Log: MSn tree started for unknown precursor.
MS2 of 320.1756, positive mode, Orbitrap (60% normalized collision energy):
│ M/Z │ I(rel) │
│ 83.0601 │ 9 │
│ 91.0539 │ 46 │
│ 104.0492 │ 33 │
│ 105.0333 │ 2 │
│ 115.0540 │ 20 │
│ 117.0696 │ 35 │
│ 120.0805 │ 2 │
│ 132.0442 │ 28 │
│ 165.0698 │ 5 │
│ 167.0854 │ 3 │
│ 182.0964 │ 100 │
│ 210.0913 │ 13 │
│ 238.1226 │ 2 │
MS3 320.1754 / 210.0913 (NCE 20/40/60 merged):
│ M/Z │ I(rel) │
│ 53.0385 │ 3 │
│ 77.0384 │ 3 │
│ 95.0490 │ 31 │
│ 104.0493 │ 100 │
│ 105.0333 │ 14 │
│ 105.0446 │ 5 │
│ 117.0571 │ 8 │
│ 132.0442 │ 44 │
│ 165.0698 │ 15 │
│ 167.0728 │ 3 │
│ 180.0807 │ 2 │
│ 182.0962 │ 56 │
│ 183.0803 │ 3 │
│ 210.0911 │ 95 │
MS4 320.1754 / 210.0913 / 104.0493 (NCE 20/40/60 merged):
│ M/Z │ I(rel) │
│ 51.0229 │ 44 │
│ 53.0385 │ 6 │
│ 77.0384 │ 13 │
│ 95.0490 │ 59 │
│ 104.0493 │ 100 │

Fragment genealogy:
C20H22N3O+, minus C6H10N2 gives C14H12NO+, minus C7H6O gives C7H6N+
ADDUCT: [M+H]+
FORMULA: C20H21N3O
CLASS: Benzenoids > Benzene and substituted derivatives > Diphenylmethanes
NAME: Imidafenacin
SMILES: Cc1nccn1CCC(C(N)=O)(c1ccccc1)c1ccccc1
